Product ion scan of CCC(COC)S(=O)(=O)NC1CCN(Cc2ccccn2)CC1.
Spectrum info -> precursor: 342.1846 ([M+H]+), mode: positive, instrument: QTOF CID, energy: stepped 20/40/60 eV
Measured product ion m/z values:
[(342.1856 1.000)[C16H28N3O3S+] (175.1233 0.458)[C11H15N2+] (121.0765 0.288)[C7H9N2+] (92.0500 0.201)[C6H6N+] (93.0573 0.102)[C6H7N+] (144.0811 0.052)[C10H10N+] (146.0928 0.050) (83.0735 0.048)[C5H9N+] (82.0658 0.038)[C5H8N+] (68.0501 0.037)[C4H6N+] (132.0801 0.031)[C9H10N+] (94.0647 0.031)[C6H8N+]]
Collision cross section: 183.6
